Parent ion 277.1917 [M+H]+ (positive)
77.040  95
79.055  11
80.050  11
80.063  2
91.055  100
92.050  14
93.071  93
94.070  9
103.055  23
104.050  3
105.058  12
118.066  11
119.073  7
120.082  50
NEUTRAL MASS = 276.1838
FORMULA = C16H24N2O2
RDBE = 6
GROUPS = amide, alcohol, pyridine
SMILES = CC(C)c1cccc(C(=O)N2CCCC(C)(O)CC2)n1
INSTRUMENT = Bruker timsTOF Pro 2
COLLISION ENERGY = 60 eV
CCS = 164.0
